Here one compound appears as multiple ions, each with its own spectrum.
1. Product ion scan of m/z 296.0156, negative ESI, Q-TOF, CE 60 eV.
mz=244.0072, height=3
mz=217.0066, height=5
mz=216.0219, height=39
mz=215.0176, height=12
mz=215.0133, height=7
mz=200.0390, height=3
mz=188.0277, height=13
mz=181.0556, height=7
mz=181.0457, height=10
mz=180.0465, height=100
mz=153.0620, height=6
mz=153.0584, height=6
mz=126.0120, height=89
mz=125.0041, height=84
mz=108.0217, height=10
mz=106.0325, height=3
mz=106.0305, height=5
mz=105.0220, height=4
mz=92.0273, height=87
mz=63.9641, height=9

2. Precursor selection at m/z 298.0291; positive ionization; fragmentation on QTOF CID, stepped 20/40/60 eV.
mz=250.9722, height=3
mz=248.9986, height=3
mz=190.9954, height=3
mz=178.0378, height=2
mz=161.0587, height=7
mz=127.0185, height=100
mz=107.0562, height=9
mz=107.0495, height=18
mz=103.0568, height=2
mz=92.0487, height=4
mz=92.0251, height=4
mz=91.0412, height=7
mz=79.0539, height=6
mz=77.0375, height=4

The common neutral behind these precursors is 297.0229 from 296.0156 as [M-H]-; 297.0218 from 298.0291 as [M+H]+.
1. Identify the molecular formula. C13H12ClNO3S
2. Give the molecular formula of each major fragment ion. from the [M-H]- precursor, 215.0176 C12H7O2S-, 126.0120 C6H5ClN-, 63.9641 O2S-
3. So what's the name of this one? N-(3-chlorophenyl)-3-methoxybenzene-1-sulfonamide
4. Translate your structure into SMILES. c1ccc(OC)cc1S(=O)(=O)Nc1cccc(Cl)c1
